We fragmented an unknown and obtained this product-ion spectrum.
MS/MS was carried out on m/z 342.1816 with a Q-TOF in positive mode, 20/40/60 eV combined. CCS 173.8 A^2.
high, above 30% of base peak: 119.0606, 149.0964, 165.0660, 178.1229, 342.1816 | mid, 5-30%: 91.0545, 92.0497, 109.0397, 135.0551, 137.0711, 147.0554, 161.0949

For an [M+H]+ ion, the uncharged species has mass 342.1816 - 1.0073 = 341.1743 Da.
At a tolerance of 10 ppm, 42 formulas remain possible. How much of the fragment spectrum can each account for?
C19H23N3O3 +1.1 ppm, 100%
C16H24FN3O4 -2.2 ppm, 100%
C13H24N7O2P +4.1 ppm, 100%
Coverage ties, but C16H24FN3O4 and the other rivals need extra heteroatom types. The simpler C19H23N3O3 is right (+1.1 ppm; RDBE 10).
Here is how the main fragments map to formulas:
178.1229 C11H16NO+, loss of C8H8N2O2
165.0660 C8H9N2O2+, loss of C11H15NO
149.0964 C10H13O+, loss of C9H11N3O2
147.0554 C8H7N2O+, loss of C11H17NO2
137.0711 C7H9N2O+, loss of C12H15NO2
119.0606 C7H7N2+, loss of C12H17NO3
92.0497 C6H6N+, loss of C13H18N2O3
Everything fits COc1ccc2c(c1)CCN(C(=O)c1c[nH]nc1C1CCOC1)CC2, a C19H23N3O3 molecule.
